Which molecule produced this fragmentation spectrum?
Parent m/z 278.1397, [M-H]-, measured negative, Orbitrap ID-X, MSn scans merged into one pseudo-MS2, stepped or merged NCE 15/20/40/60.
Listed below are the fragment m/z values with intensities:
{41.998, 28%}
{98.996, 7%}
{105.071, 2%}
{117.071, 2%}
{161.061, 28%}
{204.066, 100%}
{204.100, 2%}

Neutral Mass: 279.1471
Diagnostic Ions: 41.998 = cyanate
Formula: C15H21NO4
Rdbe: 6
Smiles: CC(c1ccccc1)C(NC(=O)OC(C)(C)C)C(=O)O
